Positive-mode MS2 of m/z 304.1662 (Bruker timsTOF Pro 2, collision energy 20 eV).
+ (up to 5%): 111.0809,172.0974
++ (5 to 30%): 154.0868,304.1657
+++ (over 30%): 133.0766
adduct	[M+H]+
formula	C16H21N3O3
rdbe	8
groups	alcohol; benzene ring
smiles	Cc1ccc(-c2noc(NCC3(CCO)CCOC3)n2)cc1
name	2-[3-({[3-(4-methylphenyl)-1,2,4-oxadiazol-5-yl]amino}methyl)oxolan-3-yl]ethan-1-ol
